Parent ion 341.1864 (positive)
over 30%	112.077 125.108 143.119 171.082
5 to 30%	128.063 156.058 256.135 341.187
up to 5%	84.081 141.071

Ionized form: [M+H]+
Formulas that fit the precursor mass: C20H24N2O3 (+1.3 ppm), C18H29O4P (-3.6 ppm), C15H33ClN2S2 (+5.2 ppm); 42 CHNOPSFCl formulas within 10 ppm
Neutral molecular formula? C20H24N2O3
Proposed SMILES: COc1ccc2cccc(CC(=O)N(C)CCN3CCCC3=O)c2c1
MS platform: Bruker timsTOF Pro 2
Collision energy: 20/40/60 eV combined
CCS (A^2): 174.4
